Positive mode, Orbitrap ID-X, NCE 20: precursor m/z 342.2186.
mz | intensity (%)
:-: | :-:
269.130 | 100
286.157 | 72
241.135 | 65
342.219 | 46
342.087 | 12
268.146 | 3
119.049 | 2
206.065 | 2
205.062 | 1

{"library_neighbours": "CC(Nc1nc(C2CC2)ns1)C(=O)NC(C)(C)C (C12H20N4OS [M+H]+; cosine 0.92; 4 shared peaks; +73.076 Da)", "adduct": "[M+H]+", "candidate_formulas": "C14H33Cl2N5 (+0.1 ppm), C15H30F3N3S (+0.2 ppm), C18H32NO3P (-1.9 ppm), C20H27N3O2 (+2.9 ppm), C17H31ClF3N (+4.7 ppm); 15 CHNOPSFCl formulas within 5 ppm", "formula": "C20H27N3O2", "fragments": "286.157 C16H20N3O2+; 269.130 C16H17N2O2+; 268.146 C16H18N3O+; 241.135 C15H17N2O+", "smiles": "Cc1cc2c(cc1C)N(CC(=O)NC(C)(C)C)C(=O)C1CCCC1=N2"}
